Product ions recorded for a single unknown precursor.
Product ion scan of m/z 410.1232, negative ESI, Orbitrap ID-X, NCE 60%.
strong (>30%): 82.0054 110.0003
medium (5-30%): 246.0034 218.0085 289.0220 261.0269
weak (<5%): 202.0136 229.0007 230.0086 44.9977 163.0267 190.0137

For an [M-H]- ion, the uncharged species has mass 410.1232 + 1.0073 = 411.1305 Da.
83 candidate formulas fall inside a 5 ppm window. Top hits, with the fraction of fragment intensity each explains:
C14H24F2N5O3PS -0.2 ppm, 97%
C15H18FN7O6 +0.5 ppm, 97%
C16H22N5O6P -0.7 ppm, 97%
C17H22ClN5O5 -1.1 ppm, 97%
C22H21NO7 -3.2 ppm, 100%
C22H21NO7 explains the most fragment signal, so it is taken as the formula (-3.2 ppm, 13 rings plus double bonds).
Peak-by-peak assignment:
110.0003 C5H2O3-, loss of C17H18NO4
82.0054 C4H2O2-, loss of C18H18NO5
Substructures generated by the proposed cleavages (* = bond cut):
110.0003 *Oc1coc(*)cc1=O
Compound: O(Cc1ccccc1)c1coc(C(=O)Nc2cc(OC)c(OC)c(OC)c2)cc1=O; Formula: C22H21NO7
